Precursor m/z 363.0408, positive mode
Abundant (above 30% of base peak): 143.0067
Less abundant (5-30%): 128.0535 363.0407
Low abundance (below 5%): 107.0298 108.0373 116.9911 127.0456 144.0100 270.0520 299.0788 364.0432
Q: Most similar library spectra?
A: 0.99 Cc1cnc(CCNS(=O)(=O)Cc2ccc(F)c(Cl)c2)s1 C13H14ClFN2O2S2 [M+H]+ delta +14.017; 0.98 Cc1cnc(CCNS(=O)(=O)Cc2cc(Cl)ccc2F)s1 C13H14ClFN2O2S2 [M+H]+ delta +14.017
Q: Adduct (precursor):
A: [M+H]+
Q: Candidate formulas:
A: C14H16ClFN2O2S2 (+2.6 ppm), C9H13F6O6P (-5.2 ppm), C9H6ClF3N10O (-8.7 ppm), C12H10N8O2S2 (-9.1 ppm), C12H16ClN4O3PS (-9.4 ppm); 165 CHNOPSFCl formulas within 10 ppm
Q: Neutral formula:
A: C14H16ClFN2O2S2
Q: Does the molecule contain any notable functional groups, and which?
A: sulfonamide; benzene ring; thiazole; aryl fluoride; aryl chloride
Q: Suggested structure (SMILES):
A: C(c1cc(Cl)ccc1F)S(=O)(=O)NCCc1ncc(CC)s1
Q: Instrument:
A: Bruker timsTOF Pro 2
Q: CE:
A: stepped 20/40/60 eV
Q: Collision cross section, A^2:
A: 179.0
